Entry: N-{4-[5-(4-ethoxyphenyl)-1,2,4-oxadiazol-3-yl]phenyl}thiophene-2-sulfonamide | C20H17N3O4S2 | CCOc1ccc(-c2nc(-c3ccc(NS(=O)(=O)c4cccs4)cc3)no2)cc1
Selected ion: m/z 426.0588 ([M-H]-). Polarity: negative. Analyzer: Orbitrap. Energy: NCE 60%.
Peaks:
productMz: [146.9575, 82.9955, 276.9984, 213.0362, 186.0250]
intensity: [999, 518, 152, 31, 21]
annotation: ["C4H3O2S2-", "C4H3S-", null, null, null]
